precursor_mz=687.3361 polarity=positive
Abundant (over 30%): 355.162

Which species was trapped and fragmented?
[2M+Na]+
Q: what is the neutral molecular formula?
C18H24N2O4
MS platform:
Bruker timsTOF Pro 2
Energy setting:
stepped 20/40/60 eV
Collision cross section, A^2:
261.0
